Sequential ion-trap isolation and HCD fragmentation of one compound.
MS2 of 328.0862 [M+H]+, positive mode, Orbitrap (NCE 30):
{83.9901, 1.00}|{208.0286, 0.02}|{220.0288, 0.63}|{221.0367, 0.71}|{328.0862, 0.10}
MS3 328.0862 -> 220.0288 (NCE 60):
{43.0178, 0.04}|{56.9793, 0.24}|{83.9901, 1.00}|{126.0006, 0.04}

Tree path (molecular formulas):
C15H14N5O2S+ -(C7H8O)-> C8H6N5OS+
Question: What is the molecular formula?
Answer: C15H13N5O2S
Question: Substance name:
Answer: 6-(5-methyl-3-isoxazolyl)-3-[(4-methylphenoxy)methyl][1,2,4]triazolo[3,4-b][1,3,4]thiadiazole
Question: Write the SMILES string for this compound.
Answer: Cc1ccc(OCc2nnc3sc(-c4cc(C)on4)nn23)cc1
